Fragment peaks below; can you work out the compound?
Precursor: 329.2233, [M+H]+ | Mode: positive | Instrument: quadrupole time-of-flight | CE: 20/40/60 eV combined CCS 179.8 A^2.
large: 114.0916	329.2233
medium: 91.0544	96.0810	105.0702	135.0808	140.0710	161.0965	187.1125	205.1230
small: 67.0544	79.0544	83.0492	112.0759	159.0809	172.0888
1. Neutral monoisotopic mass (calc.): 328.2151
2. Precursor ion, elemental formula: C20H29N2O2+
3. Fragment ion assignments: 140.0710 C7H10NO2+; 114.0916 C6H12NO+; 91.0544 C7H7+
4. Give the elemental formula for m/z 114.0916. C6H12NO+
5. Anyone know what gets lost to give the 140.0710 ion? C13H19N
6. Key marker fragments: 91.0544 = benzyl/tropylium
7. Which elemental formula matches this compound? C20H28N2O2
8. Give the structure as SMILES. O=C(NCC1CCCCC1c1ccccc1)N1CC2COCC2C1
